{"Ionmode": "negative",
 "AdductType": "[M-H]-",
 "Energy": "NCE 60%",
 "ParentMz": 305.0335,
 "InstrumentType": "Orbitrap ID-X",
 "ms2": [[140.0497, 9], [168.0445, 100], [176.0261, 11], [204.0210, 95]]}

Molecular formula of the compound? C14H11ClN2O4
What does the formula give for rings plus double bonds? 10
Give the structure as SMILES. O=C(O)CNC(=O)c1ncc(-c2cccc(Cl)c2)cc1O
Assigned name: Vadadustat
